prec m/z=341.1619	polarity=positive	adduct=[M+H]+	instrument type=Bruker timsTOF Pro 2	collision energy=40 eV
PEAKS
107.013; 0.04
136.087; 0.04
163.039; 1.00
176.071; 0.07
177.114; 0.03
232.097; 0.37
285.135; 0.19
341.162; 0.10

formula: C18H20N4O3
smiles: Cc1nccc(N2CCN(C(=O)c3cccc4c3OCCO4)CC2)n1
name: 4-[4-(2,3-dihydro-1,4-benzodioxine-5-carbonyl)piperazin-1-yl]-2-methylpyrimidine
